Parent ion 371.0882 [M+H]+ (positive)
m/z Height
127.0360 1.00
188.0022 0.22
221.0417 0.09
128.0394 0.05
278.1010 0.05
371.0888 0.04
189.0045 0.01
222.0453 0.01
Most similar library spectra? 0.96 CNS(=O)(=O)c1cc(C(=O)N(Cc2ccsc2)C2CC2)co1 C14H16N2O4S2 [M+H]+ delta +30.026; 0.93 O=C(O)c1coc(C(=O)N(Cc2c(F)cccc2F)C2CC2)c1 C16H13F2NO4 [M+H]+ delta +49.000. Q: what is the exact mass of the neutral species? 370.0799. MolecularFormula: C16H16F2N2O4S. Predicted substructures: amide, sulfonamide, benzene ring, furan, aryl fluoride. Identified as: N-cyclopropyl-N-[(2,4-difluorophenyl)methyl]-5-(methylsulfamoyl)furan-3-carboxamide. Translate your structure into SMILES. CNS(=O)(=O)c1cc(C(=O)N(Cc2ccc(F)cc2F)C2CC2)co1. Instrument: Bruker timsTOF Pro 2. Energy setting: 20 eV. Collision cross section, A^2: 183.8.
